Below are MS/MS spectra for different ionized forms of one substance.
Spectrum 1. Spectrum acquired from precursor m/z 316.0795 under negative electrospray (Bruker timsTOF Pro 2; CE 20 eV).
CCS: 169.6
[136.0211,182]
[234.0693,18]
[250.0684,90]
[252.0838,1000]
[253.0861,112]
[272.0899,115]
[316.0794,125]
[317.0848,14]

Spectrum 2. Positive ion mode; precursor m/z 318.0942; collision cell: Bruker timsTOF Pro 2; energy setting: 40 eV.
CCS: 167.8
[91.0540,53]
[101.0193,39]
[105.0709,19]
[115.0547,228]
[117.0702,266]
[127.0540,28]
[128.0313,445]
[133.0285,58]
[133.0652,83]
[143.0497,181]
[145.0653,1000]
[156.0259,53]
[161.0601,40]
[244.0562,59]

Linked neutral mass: 317.0868 from 316.0795 as [M-H]-; 317.0869 from 318.0942 as [M+H]+
{"formula": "C17H13F2NO3", "fragments": "from the [M-H]- precursor, 272.0899 C16H12F2NO-", "smiles": "CC1(C(=O)Nc2ccc(F)cc2F)Cc2ccccc2C(=O)O1"}
